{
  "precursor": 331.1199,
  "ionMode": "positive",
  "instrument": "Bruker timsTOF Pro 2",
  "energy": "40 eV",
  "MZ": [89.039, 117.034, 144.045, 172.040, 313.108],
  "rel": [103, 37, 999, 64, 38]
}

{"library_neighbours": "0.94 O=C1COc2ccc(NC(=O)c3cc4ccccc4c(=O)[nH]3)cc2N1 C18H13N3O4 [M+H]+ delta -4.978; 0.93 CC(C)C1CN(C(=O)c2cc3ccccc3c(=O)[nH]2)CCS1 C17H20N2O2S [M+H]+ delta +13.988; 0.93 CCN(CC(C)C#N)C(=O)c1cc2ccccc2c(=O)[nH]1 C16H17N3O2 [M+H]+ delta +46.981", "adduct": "[M+H]+", "formula": "C19H14N4O2", "precursor_ion": "C19H15N4O2+", "smiles": "N(C(=O)c1cc2ccccc2c(=O)[nH]1)c1cccc(-c2ccn[nH]2)c1"}
